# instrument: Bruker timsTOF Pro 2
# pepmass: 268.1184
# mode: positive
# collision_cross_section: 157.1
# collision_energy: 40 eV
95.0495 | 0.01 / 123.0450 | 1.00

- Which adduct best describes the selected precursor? [M+H]+
- Which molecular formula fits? C13H17NO5
- Write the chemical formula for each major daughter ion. 123.0450 C7H7O2+
- Groups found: carboxylic acid, amide, morpholine, furan
- Output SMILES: Cc1cc(C)c(C(=O)N2CCOC(CC(=O)O)C2)o1
